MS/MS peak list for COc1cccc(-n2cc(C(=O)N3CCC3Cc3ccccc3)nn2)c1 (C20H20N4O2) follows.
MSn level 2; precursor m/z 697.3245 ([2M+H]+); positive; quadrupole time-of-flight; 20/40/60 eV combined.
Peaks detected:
+++ above 30% of base peak:
349.167
++ 5-30%:
174.055 131.086 252.103 231.088 202.062
+ below 5%:
176.072 321.160 146.061 147.069 219.090 133.050
Collision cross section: 259.1
